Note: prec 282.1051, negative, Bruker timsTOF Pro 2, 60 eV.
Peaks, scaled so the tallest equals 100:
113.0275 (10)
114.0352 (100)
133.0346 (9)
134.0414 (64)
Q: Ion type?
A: [M-H]-
Q: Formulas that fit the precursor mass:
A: C16H14FN3O (+1.0 ppm), C12H23Cl2NO2 (+6.3 ppm), C11H17N5O2S (+7.3 ppm); 22 CHNOPSFCl formulas within 10 ppm
Q: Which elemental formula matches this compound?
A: C16H14FN3O
Q: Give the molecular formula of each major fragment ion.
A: 134.0414 C8H5FN-, 114.0352 C8H4N-, 113.0275 C8H3N-
Q: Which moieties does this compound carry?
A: amide; benzene ring; pyridine; indole; aryl fluoride
Q: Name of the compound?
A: 4-fluoro-N-[1-(pyridin-2-yl)ethyl]-1H-indole-2-carboxamide
Q: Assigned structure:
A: CC(NC(=O)c1cc2c(F)cccc2[nH]1)c1ccccn1
